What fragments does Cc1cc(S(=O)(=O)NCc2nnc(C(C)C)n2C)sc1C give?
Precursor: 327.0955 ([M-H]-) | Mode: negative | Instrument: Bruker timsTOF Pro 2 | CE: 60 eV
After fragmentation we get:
M/Z,Rel. Int.
64.9708,2
70.9952,7
96.0038,11
111.0271,100
